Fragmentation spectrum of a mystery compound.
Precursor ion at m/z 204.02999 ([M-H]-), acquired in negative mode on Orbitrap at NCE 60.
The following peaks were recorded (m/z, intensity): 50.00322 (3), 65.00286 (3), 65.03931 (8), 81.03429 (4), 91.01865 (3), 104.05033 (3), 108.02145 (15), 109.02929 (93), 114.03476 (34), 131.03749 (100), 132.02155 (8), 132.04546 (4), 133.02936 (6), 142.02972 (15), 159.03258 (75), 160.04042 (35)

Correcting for [M-H]-, the parent compound comes out at 204.02999 + 1.0073 = 205.0373 Da.
Mass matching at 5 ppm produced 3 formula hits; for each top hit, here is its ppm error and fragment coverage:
C8H9F2NOS -0.1 ppm, 31%
C10H7NO4 -1.2 ppm, 100%
C5H8ClN5O2 +3.0 ppm, 6%
With C10H7NO4, the peak at m/z 109.02929 becomes C6H5O2-; with C8H9F2NOS it stays unassigned.
Fragment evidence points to C10H7NO4; deviation -1.2 ppm, 8 rings plus double bonds.
Annotated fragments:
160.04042 C9H6NO2-, loss of carbon dioxide (CO2)
159.03258 C9H5NO2-, loss of CHO2
131.03749 C8H5NO-, loss of C2HO3
114.03476 C8H4N-, loss of C2H2O4
109.02929 C6H5O2-, loss of C4HNO2
Fragment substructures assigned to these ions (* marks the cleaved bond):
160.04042 *C(C#N)=Cc1ccc(O)c(O)c1
159.03258 *C(C#N)=Cc1ccc(O)c(O)c1
109.02929 *c1ccc(O)c(O)c1
What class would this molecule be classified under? Phenylpropanoids and polyketides > Cinnamic acids and derivatives > Hydroxycinnamic acids and derivatives
Result: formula C10H7NO4, SMILES N#CC(=Cc1ccc(O)c(O)c1)C(=O)O
